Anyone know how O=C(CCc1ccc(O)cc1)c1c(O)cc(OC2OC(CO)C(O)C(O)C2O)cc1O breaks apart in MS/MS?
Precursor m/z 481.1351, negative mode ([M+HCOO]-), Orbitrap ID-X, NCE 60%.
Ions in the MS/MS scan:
mz: 81.034, int: 6 = C5H5O- | mz: 83.013, int: 3 = C4H3O2-
mz: 93.034, int: 4 = C6H5O- | mz: 119.050, int: 15 = C8H7O-
mz: 123.045, int: 29 = C7H7O2- | mz: 125.024, int: 10 = C6H5O3-
mz: 167.034, int: 100 = C8H7O4- | mz: 179.034, int: 6 = C9H7O4-
mz: 181.050, int: 3 = C9H9O4- | mz: 189.055, int: 3 = C11H9O3-
mz: 191.034, int: 7 = C10H7O4- | mz: 209.045, int: 3 = C10H9O5-
mz: 229.086, int: 2 = C14H13O3- | mz: 273.076, int: 18 = C15H13O5-
